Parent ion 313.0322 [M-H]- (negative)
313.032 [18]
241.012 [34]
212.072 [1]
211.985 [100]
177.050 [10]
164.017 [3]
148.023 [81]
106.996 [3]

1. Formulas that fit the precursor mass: C12H14N2O4S2 (-0.1 ppm), C11H16ClFO5S (+1.2 ppm), C11H13ClF2O6 (+8.3 ppm); 87 CHNOPSFCl formulas within 10 ppm
2. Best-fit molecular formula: C12H14N2O4S2
3. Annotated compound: 2-(N-methyl-2-methyl-1,3-benzothiazole-6-sulfonamido)propanoic acid
4. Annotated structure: Cc1nc2ccc(S(=O)(=O)N(C)C(C)C(=O)O)cc2s1
5. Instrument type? Bruker timsTOF Pro 2
6. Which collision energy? 20/40/60 eV combined
7. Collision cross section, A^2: 170.8
